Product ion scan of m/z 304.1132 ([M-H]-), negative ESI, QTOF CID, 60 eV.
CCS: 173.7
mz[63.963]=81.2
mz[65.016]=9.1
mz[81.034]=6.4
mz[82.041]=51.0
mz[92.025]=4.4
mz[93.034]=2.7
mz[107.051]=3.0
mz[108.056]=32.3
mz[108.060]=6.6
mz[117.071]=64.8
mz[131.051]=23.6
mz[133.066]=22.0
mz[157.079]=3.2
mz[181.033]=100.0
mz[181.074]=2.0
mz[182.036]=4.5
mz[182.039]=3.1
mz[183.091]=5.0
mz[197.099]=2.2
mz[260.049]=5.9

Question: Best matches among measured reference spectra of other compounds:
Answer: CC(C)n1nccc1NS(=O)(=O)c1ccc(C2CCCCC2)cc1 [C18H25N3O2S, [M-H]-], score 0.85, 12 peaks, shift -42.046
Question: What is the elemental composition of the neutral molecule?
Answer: C15H19N3O2S
Question: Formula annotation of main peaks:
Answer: 260.049 C12H10N3O2S-, 117.071 C9H9-, 108.056 C5H6N3-, 82.041 C3H4N3-, 65.016 C3HN2-, 63.963 O2S-
Question: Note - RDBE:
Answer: 8
Question: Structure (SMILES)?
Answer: CC(C)n1nccc1NS(=O)(=O)c1ccc2c(c1)CCC2
Question: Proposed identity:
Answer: N-[1-(propan-2-yl)-1H-pyrazol-5-yl]-2,3-dihydro-1H-indene-5-sulfonamide
